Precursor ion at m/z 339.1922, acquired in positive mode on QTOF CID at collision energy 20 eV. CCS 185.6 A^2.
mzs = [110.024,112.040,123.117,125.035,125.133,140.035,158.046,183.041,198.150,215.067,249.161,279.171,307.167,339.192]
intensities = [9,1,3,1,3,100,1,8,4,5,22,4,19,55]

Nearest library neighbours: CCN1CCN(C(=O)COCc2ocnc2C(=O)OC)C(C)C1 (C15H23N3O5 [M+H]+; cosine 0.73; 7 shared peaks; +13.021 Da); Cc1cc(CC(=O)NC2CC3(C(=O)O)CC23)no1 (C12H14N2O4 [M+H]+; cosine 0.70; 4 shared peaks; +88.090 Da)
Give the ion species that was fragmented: [M+H]+
Formula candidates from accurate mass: C17H32ClFOS (+0.8 ppm), C18H22N6O (-1.7 ppm), C17H26N2O5 (+2.2 ppm); 34 CHNOPSFCl formulas within 10 ppm
Write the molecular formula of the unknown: C17H26N2O5
Which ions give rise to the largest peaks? 307.167 C16H23N2O4+, 279.171 C15H23N2O3+, 249.161 C14H21N2O2+, 215.067 C8H11N2O5+, 198.150 C11H20NO2+, 183.041 C7H7N2O4+, 140.035 C6H6NO3+, 110.024 C5H4NO2+
Neutral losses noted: CH4O (methanol) to 307.167
Candidate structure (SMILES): COC(=O)c1ncoc1COCC(=O)NCC1(C)CCCCCC1
